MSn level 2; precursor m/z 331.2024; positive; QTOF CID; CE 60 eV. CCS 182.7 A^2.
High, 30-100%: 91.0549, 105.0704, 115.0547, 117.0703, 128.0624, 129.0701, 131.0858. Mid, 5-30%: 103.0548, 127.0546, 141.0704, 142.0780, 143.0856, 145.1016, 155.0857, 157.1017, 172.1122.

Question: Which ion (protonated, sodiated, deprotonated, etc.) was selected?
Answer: [M+H]+
Question: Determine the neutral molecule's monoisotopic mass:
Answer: 330.1943
Question: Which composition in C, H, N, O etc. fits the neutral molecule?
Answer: C19H26N2O3
Question: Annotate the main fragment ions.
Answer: 142.0780 C11H10+, 131.0858 C10H11+, 129.0701 C10H9+, 128.0624 C10H8+, 117.0703 C9H9+, 115.0547 C9H7+, 105.0704 C8H9+, 91.0549 C7H7+
Question: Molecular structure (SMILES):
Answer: O=C(O)CNC(=O)CN1CCCC2(CCCCc3ccccc32)C1
